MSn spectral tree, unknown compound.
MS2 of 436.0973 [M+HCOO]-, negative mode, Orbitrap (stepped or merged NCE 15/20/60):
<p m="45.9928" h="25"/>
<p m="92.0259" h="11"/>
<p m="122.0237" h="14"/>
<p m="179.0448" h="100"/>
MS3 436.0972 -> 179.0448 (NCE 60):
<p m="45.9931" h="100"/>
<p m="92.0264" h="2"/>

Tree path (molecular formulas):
C22H18N3O5S- -(C14H11NO2S)-> C8H7N2O3-
1. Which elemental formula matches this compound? C21H17N3O3S
2. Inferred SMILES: CN(C(=O)c1ccccc1[N+](=O)[O-])C(c1cccs1)c1c[nH]c2ccccc12
